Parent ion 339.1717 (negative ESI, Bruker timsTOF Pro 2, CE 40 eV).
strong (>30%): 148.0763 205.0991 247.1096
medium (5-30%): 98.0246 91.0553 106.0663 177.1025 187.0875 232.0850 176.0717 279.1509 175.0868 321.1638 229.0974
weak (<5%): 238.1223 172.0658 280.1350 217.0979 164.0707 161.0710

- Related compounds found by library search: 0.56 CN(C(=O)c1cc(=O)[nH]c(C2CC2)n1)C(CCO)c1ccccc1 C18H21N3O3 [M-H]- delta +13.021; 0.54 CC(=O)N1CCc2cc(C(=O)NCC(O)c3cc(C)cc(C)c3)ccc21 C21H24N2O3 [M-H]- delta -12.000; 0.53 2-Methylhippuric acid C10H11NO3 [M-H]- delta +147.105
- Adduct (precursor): [M-H]-
- Enter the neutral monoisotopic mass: 340.1787
- Top-ranked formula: C20H24N2O3
- Give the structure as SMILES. c1cccc(CC(O)C(C)NC(=O)c2cc(NC(C)=O)ccc2C)c1
- Name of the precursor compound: 5-acetamido-N-(3-hydroxy-4-phenylbutan-2-yl)-2-methylbenzamide
